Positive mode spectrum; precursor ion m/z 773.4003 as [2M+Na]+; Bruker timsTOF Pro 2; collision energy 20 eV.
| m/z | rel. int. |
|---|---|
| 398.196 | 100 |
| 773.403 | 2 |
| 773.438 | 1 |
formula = C22H25N5O
fragments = 398.196 C22H25N5NaO+
rdbe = 13
